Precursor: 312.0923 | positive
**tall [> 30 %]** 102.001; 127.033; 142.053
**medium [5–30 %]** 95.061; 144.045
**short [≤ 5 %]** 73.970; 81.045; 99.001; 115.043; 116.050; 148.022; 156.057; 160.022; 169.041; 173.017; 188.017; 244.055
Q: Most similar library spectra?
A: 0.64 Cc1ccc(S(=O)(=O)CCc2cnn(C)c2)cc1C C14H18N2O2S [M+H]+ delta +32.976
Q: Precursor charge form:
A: [M+H]+
Q: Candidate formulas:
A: C12H14FN5O2S (-0.6 ppm), C15H13N5OS (+3.0 ppm), C17H14ClN3O (+8.0 ppm), C13H23Cl2NOS (-8.7 ppm); 51 CHNOPSFCl formulas within 10 ppm
Q: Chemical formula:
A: C15H13N5OS
Q: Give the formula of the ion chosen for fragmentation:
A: C15H14N5OS+
Q: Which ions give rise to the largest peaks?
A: 127.033 C5H7N2S+, 95.061 C5H7N2+
Q: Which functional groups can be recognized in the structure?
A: thioether, benzene ring, indole, pyrazole
Q: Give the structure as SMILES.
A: c1ccc2c(-c3nnc(SCCn4cccn4)o3)c[nH]c2c1
Q: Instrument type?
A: Bruker timsTOF Pro 2
Q: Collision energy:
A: 40 eV
Q: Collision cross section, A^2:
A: 173.2
